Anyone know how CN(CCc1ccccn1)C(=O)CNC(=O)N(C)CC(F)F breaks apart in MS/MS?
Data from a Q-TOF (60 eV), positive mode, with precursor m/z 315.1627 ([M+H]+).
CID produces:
<peaks>
65.0198 | 3%
74.0401 | 7%
77.0385 | 3%
78.0340 | 19%
94.0658 | 32%
106.0659 | 100%
122.0421 | 39%
</peaks>
Ion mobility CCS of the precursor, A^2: 163.3
